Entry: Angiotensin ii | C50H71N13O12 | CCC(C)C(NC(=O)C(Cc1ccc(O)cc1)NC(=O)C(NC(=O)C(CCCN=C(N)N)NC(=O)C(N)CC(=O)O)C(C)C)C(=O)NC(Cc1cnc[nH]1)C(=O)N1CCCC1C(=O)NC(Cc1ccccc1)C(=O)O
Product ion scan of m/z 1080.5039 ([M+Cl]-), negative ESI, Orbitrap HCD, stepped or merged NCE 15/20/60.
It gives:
93.046 34
96.009 46 C4H2NO2-
113.072 100
119.051 41 C8H7O-
141.067 39
147.045 32 C9H7O2-
155.083 67
162.056 31 C9H8NO2-
169.099 42
188.120 36
217.135 42 C13H17N2O-
261.125 45
